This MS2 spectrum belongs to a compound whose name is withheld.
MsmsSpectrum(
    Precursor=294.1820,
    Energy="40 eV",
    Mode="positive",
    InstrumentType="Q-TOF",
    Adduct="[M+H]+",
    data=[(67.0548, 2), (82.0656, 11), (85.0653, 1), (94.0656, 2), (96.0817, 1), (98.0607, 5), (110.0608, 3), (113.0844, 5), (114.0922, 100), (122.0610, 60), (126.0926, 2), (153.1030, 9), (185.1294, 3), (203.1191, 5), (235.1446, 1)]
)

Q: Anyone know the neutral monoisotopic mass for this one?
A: 293.1739
Q: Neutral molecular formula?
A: C15H23N3O3
Q: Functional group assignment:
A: amide, methoxy, tertiary amine, pyrrolidine
Q: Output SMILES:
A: N1(Cc2ncc(C3CC3)o2)CCCC1(COC)C(=O)NC
Q: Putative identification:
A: 1-[(5-cyclopropyl-1,3-oxazol-2-yl)methyl]-2-(methoxymethyl)-N-methylpyrrolidine-2-carboxamide
